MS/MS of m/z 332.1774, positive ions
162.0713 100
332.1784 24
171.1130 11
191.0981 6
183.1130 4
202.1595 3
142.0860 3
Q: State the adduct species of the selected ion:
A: [M+H]+
Q: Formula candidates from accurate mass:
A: C19H26NO2P (0.0 ppm), C10H24ClF2N7O (+0.7 ppm), C18H22FN3O2 (+1.6 ppm), C15H26ClF4N (+3.4 ppm), C10H21N9O4 (-4.6 ppm); 17 CHNOPSFCl formulas within 5 ppm
Q: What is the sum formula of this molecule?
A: C18H22FN3O2
Q: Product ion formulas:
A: 191.0981 C11H12FN2+, 183.1130 C9H15N2O2+, 171.1130 C8H15N2O2+, 162.0713 C10H9FN+
Q: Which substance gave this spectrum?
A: 1-[2-(5-fluoro-1H-indol-3-yl)ethyl]-5-oxo-N-(propan-2-yl)pyrrolidine-3-carboxamide
Q: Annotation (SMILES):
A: CC(C)NC(=O)C1CC(=O)N(CCc2c[nH]c3ccc(F)cc23)C1
Q: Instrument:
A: Orbitrap ID-X
Q: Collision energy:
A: NCE 20
